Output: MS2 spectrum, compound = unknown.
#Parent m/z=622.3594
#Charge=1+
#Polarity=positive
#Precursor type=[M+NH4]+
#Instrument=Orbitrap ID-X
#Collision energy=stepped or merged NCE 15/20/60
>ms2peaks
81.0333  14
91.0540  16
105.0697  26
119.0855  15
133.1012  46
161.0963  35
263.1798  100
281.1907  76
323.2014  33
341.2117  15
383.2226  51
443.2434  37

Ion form [M+NH4]+; neutral M computed as 622.3594 - 18.0338 = 604.3256.
187 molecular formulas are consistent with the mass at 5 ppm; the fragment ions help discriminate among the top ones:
C34H52O5S2 -0.1 ppm, 100%
C29H45ClN8O4 +0.6 ppm, 100%
C34H44N4O6 -0.8 ppm, 100%
C28H45N8O5P +0.9 ppm, 100%
C33H48O10 +1.4 ppm, 100%
Fragment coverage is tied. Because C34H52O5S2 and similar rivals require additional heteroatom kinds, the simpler C33H48O10 is chosen (+1.4 ppm; RDBE 10).
What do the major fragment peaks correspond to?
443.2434 C26H35O6+, loss of C7H17NO4
383.2226 C24H31O4+, loss of C9H21NO6
341.2117 C22H29O3+, loss of C11H23NO7
323.2014 C22H27O2+, loss of C11H25NO8
161.0963 C11H13O+, loss of C22H39NO9
133.1012 C10H13+, loss of C23H39NO10
119.0855 C9H11+, loss of C24H41NO10
105.0697 C8H9+, loss of C25H43NO10
91.0540 C7H7+, loss of C26H45NO10
Correct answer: C=C1C(OC(C)=O)CCC2(C)C(OC(C)=O)C(OC(C)=O)C3=C(C)CC(OC(=O)C(C)CC)C(C(OC(C)=O)C12)C3(C)C with formula C33H48O10
